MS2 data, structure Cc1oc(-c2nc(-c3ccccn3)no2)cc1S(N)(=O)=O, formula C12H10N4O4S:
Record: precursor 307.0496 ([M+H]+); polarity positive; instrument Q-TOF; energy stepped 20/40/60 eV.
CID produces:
m/z 68.9974 (I 4) m/z 78.0339 (I 3)(C5H4N+) m/z 79.0182 (I 9)(C5H3O+)
m/z 123.0084 (I 31) m/z 170.9753 (I 26) m/z 188.0019 (I 85)
m/z 189.9996 (I 6) m/z 307.0502 (I 100)(C12H11N4O4S+)
